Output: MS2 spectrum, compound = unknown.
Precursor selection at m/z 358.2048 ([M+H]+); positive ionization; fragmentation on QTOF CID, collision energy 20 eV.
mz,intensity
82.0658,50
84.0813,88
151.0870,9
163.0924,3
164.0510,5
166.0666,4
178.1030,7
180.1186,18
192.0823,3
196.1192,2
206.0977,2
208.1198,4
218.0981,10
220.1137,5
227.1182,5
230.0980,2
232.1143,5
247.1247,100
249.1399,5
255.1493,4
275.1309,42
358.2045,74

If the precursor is [M+H]+, then M = 358.2048 - 1.0073 = 357.1975 Da.
Mass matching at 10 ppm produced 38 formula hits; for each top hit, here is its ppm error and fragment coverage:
C11H26ClF2N9 +2.1 ppm, 76%
C19H24FN5O +2.9 ppm, 87%
C12H32N5O3PS +3.3 ppm, 80%
The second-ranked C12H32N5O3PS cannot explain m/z 163.0924, whereas C19H24FN5O assigns it as C11H12F+.
Formula C19H24FN5O matches the most product ion signal (+2.9 ppm, 10 rings plus double bonds).
Consistent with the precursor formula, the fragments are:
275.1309 C14H16FN4O+, loss of C5H9N
208.1198 C9H14N5O+, loss of C10H11F
192.0823 C11H11FNO+, loss of C8H14N4
180.1186 C11H15FN+, loss of C8H10N4O
178.1030 C11H13FN+, loss of C8H12N4O
166.0666 C9H9FNO+, loss of C10H16N4
164.0510 C9H7FNO+, loss of C10H18N4
84.0813 C5H10N+, loss of C14H15FN4O; tetrahydropyridinium (piperidine type)
82.0658 C5H8N+, loss of C14H17FN4O
Fragment-to-structure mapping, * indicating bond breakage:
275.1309 *n1cc(C(=O)N2CCC(C)C2c2cccc(F)c2)nn1
208.1198 *CN(*)C(=O)c1cn(C2CCNCC2)nn1
192.0823 *C(=O)N1CCC(*)C1c1cccc(F)c1
180.1186 *N1CCC(C)C1c1cccc(F)c1
Taken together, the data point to CC1CCN(C(=O)c2cn(C3CCNCC3)nn2)C1c1cccc(F)c1 (C19H24FN5O).
